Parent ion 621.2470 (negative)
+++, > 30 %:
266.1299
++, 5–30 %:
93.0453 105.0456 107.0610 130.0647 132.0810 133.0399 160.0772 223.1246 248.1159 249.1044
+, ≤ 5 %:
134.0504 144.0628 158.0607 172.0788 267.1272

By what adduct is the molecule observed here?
[2M-H]-
Monoisotopic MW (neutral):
311.1270
Assigned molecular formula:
C17H17N3O3
Total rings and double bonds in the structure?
11
Groups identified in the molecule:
carboxylic acid; amide; benzene ring; pyrimidine
What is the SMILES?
O=C(O)C1c2ccccc2CCN1C(=O)CCc1ccncn1
Name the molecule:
2-[3-(pyrimidin-4-yl)propanoyl]-1,2,3,4-tetrahydroisoquinoline-1-carboxylic acid
Instrument:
Bruker timsTOF Pro 2
Energy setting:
60 eV
CCS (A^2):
239.7
